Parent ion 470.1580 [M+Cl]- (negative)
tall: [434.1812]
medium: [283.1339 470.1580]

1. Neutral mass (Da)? 435.1882
2. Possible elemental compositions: C21H24F3N5O2 (+0.9 ppm), C17H29F4NO7 (+1.3 ppm), C14H31ClFN5O7 (-2.3 ppm), C15H26F5N5O4 (-4.4 ppm), C14H27FN9O4P (-5.0 ppm); 74 CHNOPSFCl formulas within 5 ppm
3. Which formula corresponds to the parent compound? C21H24F3N5O2
4. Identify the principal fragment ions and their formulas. 434.1812 C21H23F3N5O2-
5. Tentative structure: Cn1c(CNC(=O)C2CCC2)nc2c1CN(C(=O)Nc1ccc(C(F)(F)F)cc1)CC2
6. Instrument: Orbitrap ID-X
7. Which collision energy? NCE 15%
